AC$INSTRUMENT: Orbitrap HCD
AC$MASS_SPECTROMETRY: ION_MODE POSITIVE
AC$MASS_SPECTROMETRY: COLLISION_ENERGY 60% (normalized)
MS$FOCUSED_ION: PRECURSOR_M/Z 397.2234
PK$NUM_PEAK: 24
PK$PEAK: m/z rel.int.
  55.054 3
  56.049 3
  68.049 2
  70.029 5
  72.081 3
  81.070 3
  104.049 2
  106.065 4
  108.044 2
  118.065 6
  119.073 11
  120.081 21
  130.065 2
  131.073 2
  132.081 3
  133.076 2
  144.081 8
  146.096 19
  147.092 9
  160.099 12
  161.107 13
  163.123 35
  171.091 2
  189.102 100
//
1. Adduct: [M+H]+
2. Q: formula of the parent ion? C22H29N4O3+
3. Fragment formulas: 189.102 C11H13N2O+; 163.123 C10H15N2+; 161.107 C10H13N2+; 160.099 C10H12N2+; 147.092 C9H11N2+; 146.096 C10H12N+; 120.081 C8H10N+; 119.073 C8H9N+
4. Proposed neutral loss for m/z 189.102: C11H16N2O2
5. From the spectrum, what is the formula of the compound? C22H28N4O3
6. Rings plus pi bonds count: 11
7. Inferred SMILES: CC(C)C(NC(=O)N1CCN(c2ccccc2)CC1)C(=O)Nc1ccc(O)cc1
